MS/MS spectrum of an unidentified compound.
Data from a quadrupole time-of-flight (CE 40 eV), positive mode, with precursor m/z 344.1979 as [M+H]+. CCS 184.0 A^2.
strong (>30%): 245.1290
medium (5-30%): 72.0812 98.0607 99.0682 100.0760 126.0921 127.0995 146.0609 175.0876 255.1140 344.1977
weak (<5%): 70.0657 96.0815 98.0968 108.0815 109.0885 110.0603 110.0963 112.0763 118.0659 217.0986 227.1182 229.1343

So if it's [M+H]+, the molecule itself is 344.1979 - 1.0073 = 343.1906 Da.
Mass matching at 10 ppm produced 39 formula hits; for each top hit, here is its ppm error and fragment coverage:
C12H25N9OS +1.0 ppm, 98%
C17H30NO4P -1.8 ppm, 98%
C19H25N3O3 +3.0 ppm, 100%
Coverage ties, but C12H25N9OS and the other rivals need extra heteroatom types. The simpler C19H25N3O3 is right (+3.0 ppm; RDBE 9).
Product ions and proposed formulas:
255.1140 C15H15N2O2+, loss of C4H11NO
245.1290 C14H17N2O2+, loss of C5H9NO
175.0876 C10H11N2O+, loss of C9H15NO2
146.0609 C9H8NO+, loss of C10H18N2O2
127.0995 C7H13NO+, loss of C12H13N2O2
126.0921 C7H12NO+, loss of C12H14N2O2
99.0682 C5H9NO+, loss of C14H17N2O2
98.0607 C5H8NO+, loss of C14H18N2O2
72.0812 C4H10N+, loss of C15H16N2O3
Likely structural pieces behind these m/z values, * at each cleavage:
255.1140 *C(=O)C1(*)CCCN(CCOc2cccc(C#N)c2)C1
245.1290 *C1(O)CCCN(CCOc2cccc(C#N)c2)C1
146.0609 *CCOc1cccc(C#N)c1
127.0995 *CCN1CCCC(*)(O)C1
Answer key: 3-{2-[3-hydroxy-3-(pyrrolidine-1-carbonyl)piperidin-1-yl]ethoxy}benzonitrile (C19H25N3O3); SMILES N#Cc1cccc(OCCN2CCCC(O)(C(=O)N3CCCC3)C2)c1
